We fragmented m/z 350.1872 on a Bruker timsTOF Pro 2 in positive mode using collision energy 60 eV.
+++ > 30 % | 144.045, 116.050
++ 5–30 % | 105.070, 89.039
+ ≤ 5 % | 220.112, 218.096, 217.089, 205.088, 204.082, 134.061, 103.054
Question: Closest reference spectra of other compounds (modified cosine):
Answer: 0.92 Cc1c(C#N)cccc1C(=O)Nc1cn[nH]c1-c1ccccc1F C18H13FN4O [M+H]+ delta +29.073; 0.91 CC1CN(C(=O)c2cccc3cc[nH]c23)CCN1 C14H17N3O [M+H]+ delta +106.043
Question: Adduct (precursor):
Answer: [M+H]+
Question: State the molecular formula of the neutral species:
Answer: C21H23N3O2
Question: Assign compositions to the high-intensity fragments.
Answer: 144.045 C9H6NO+, 116.050 C8H6N+, 105.070 C8H9+, 89.039 C7H5+
Question: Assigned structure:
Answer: O=C(NCc1ccccc1CN1CCC(O)C1)c1cccc2[nH]ccc12
